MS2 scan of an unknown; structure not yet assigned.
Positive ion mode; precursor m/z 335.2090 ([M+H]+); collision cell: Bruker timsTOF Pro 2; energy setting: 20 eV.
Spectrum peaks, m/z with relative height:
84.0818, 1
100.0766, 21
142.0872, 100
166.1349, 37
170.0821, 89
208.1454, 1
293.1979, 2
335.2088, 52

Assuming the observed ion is [M+H]+, M is 335.2090 - 1.0073 = 334.2017 Da.
10 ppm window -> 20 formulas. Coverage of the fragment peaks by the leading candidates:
C14H27FN4O4 +0.3 ppm, 100%
C15H31N2O4P -1.3 ppm, 100%
C10H26N10OS +1.6 ppm, 100%
C17H26N4O3 +3.7 ppm, 100%
Coverage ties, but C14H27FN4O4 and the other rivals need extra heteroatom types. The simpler C17H26N4O3 is right (+3.7 ppm; RDBE 7).
Fragment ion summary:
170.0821 C8H12NO3+, loss of C9H15N3
166.1349 C9H16N3+, loss of C8H11NO3
142.0872 C7H12NO2+, loss of C10H15N3O
100.0766 C5H10NO+, loss of C12H17N3O2
The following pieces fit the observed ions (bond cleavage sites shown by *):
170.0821 *C(=O)C1CC(OC)CN1C(C)=O
166.1349 *N1CCCC(n2cc(C)cn2)C1
142.0872 *C1CC(OC)CN1C(C)=O
100.0766 *C1CC(OC)CN1*
Annotated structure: 1-[(2R,4S)-4-methoxy-2-[3-(4-methyl-1H-pyrazol-1-yl)piperidine-1-carbonyl]pyrrolidin-1-yl]ethan-1-one (C17H26N4O3), COC1CC(C(=O)N2CCCC(n3cc(C)cn3)C2)N(C(C)=O)C1
